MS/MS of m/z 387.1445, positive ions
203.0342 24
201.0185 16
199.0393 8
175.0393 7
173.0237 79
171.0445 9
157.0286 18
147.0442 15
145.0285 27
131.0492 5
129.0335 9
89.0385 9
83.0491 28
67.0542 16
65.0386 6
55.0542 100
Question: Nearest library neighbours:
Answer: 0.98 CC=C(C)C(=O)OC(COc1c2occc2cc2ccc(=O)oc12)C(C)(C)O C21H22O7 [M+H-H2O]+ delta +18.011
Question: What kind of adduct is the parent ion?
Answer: [M+H]+
Question: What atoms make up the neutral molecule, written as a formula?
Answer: C21H22O7
Question: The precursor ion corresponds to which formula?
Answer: C21H23O7+
Question: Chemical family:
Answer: Coumarins and derivatives / Furanocoumarins
Question: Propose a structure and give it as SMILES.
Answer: CC=C(C)C(=O)OC(C)(C)C(O)COc1c2occc2cc2ccc(=O)oc12
Question: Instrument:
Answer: Orbitrap ID-X
Question: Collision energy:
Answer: 60% (normalized)
